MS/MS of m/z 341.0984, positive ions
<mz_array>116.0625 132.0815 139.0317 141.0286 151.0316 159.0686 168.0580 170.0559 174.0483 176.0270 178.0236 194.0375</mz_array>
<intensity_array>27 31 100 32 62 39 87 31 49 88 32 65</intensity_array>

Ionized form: [M+H]+. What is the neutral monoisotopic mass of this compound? 340.0902. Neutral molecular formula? C15H15ClF2N4O. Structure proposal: O=C(Nc1cnn(CC(F)F)c1)N1CCc2cc(Cl)ccc2C1. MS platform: Bruker timsTOF Pro 2. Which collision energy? 40 eV. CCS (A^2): 182.4.
